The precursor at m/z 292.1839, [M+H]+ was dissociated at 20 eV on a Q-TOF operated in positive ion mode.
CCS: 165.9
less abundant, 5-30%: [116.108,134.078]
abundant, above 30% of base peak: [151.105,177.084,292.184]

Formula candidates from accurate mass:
C15H27ClFNO (+0.4 ppm), C16H25N3S (-1.0 ppm), C13H23F2N3O2 (+2.7 ppm), C18H26ClN (+4.3 ppm), C12H25N3O5 (-9.6 ppm); 10 CHNOPSFCl formulas within 10 ppm
Molecular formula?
C13H23F2N3O2
What's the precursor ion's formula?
C13H24F2N3O2+
Major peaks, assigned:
177.084 C7H11F2N2O+, 151.105 C6H13F2N2+, 134.078 C6H10F2N+, 116.108 C6H14NO+
Proposed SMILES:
O=C(NCC1CCCOC1)NC1CCN(CC(F)F)C1
Exam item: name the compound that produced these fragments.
3-[1-(2,2-difluoroethyl)pyrrolidin-3-yl]-1-[(oxan-3-yl)methyl]urea
